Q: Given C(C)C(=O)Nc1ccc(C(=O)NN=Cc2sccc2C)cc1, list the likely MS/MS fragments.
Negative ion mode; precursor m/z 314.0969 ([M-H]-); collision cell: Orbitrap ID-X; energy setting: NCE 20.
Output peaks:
strong (>30%): 148.076 [C9H10NO-] 314.096 [C16H16N3O2S-]
medium (5-30%): 191.082 [C10H11N2O2-] 286.090
